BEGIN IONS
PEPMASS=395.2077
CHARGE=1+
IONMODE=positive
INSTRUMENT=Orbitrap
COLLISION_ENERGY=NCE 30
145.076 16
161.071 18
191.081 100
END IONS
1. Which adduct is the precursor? [M+H]+
2. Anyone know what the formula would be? C22H26N4O3
3. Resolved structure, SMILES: Cc1ccc(N2CCCC(NC(=O)c3cccnc3N3CCOCC3)C2=O)cc1
